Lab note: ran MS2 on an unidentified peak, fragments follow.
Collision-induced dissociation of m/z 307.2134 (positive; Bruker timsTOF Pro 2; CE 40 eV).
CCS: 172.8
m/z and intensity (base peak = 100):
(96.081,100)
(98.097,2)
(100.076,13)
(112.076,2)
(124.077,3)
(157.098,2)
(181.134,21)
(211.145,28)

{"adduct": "[M+H]+", "formula": "C16H26N4O2", "rdbe": "6", "smiles": "Cc1cc(C)n(C2CCCN(CC(=O)N3CCOCC3)C2)n1"}
